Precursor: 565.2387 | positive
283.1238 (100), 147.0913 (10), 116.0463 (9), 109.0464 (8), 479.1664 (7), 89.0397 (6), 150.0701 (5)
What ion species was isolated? [2M+H]+. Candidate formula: C17H15FN2O. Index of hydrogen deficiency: 11. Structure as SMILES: CN(Cc1cccc(C#N)c1)C(=O)Cc1ccc(F)cc1. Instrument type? Bruker timsTOF Pro 2. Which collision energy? 60 eV. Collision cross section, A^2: 223.2.
